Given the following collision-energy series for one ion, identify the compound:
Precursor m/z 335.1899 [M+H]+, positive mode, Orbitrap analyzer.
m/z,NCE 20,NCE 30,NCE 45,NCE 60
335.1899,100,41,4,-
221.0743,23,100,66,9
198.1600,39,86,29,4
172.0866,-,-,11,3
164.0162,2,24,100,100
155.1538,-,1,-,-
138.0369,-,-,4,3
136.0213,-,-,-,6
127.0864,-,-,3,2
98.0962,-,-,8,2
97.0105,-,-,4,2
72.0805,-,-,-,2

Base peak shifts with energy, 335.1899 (C17H27N4OS+) first, then 164.0162 (C8H6NOS+) at the top of the ramp.
- Which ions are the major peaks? 221.0743 C11H13N2OS+; 198.1600 C10H20N3O+; 164.0162 C8H6NOS+
- Which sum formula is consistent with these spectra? C17H26N4OS
- Which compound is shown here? N-[3-(4-ethylpiperazin-1-yl)propyl]-4-methyl-4H-thieno[3,2-b]pyrrole-5-carboxamide
- SMILES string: C1CN(CC)CCN1CCCNC(=O)c1cc2sccc2n1C
